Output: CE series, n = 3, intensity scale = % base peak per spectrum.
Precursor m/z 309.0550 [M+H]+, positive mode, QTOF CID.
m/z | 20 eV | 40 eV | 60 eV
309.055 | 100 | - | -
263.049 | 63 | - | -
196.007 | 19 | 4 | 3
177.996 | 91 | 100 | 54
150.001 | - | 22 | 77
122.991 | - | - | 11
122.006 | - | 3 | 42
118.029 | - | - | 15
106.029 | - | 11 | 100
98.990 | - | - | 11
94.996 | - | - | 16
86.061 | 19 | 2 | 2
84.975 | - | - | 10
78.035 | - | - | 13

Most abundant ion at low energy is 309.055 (C13H13N2O5S+); at high energy it is 106.029 (C6H4NO+).
{"formula": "C13H12N2O5S", "smiles": "O=C(O)C1CN(C(=O)c2csc(-c3ccoc3)n2)CCO1", "name": "4-[2-(furan-3-yl)-1,3-thiazole-4-carbonyl]morpholine-2-carboxylic acid"}
